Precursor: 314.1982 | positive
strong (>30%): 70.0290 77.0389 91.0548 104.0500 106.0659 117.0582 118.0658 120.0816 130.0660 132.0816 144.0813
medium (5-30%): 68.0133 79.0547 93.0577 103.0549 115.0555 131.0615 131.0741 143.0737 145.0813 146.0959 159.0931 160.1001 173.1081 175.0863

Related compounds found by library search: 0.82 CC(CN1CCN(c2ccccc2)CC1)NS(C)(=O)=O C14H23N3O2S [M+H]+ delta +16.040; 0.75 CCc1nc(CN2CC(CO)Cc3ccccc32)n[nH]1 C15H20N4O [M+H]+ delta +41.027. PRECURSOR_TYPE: [M+H]+. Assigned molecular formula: C17H23N5O. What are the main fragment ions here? 144.0813 C10H10N+; 132.0816 C9H10N+; 130.0660 C9H8N+; 118.0658 C8H8N+; 117.0582 C8H7N+; 106.0659 C7H8N+; 104.0500 C7H6N+; 77.0389 C6H5+. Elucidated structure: n1(CC)nncc1C(=O)N1CCN(c2ccccc2)CC1CC. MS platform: Bruker timsTOF Pro 2. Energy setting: 60 eV. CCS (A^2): 179.1.
